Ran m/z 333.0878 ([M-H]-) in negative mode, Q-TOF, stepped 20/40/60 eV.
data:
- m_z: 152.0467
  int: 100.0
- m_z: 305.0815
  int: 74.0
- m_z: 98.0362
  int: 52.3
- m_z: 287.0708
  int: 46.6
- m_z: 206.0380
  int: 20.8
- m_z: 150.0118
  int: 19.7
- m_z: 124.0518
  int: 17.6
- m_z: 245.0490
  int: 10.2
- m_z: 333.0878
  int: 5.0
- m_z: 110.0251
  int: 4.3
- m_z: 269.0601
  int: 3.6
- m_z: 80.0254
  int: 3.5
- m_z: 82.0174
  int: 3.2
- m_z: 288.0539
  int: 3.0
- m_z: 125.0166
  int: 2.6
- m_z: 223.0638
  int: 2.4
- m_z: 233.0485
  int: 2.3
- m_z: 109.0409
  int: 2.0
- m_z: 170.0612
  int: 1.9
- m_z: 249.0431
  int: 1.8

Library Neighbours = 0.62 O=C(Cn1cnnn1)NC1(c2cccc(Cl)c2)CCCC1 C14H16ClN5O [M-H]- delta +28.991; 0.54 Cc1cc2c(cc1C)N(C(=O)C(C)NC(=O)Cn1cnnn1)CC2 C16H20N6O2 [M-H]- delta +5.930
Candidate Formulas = C14H15ClN6O2 (+1.7 ppm), C11H23FO6S2 (+9.2 ppm), C14H20FO6P (-9.2 ppm), C14H20ClFN2O2S (+9.8 ppm); 94 CHNOPSFCl formulas within 10 ppm
Formula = C14H15ClN6O2
Fragments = 245.0490 C13H10ClN2O-; 206.0380 C11H9ClNO-; 150.0118 C8H5ClN-
Smiles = N1(C(=O)C(C)NC(=O)Cn2cnnn2)Cc2ccc(Cl)cc2C1
